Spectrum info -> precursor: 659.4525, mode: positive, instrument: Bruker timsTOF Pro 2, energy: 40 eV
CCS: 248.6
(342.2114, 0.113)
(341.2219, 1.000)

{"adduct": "[2M+Na]+", "formula": "C19H30N2O2", "precursor_ion": "C38H60N4NaO4+"}
